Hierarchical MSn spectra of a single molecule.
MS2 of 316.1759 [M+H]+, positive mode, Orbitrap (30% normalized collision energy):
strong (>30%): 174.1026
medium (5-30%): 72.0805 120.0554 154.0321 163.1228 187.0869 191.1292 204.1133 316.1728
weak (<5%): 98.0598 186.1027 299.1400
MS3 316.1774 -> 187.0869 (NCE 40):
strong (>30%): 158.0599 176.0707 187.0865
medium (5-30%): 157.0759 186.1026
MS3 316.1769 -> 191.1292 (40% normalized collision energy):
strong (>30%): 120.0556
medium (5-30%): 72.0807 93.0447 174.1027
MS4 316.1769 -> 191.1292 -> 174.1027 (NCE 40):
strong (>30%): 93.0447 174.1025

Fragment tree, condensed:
C16H22N5O2+ -(C6H7NO2)-> C10H15N4+ -(H3N)-> C10H12N3+
- Based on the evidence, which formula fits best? C16H21N5O2
- Annotated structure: CC(C)C(NC(=O)C1CCCC(=O)N1)c1nnc2ccccn12
